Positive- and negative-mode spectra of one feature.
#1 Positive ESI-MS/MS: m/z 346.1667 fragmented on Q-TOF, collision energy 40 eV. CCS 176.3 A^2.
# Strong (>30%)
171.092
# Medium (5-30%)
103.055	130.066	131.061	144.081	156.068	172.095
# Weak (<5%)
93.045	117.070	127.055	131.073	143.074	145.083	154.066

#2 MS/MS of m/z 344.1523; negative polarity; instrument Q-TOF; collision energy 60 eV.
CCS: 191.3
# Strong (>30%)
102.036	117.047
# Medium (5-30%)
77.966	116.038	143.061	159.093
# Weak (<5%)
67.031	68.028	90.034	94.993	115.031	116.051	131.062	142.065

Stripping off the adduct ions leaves 345.1594 from 346.1667 as [M+H]+; 345.1596 from 344.1523 as [M-H]-.
{"formula": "C20H19N5O", "fragments": "from the [M+H]+ precursor, 171.092 C11H11N2+, 156.068 C10H8N2+, 144.081 C10H10N+, 131.061 C8H7N2+, 130.066 C9H8N+", "smiles": "CC(NC(=O)CNc1ccc(C#N)cc1)c1cccc(-n2cccn2)c1"}
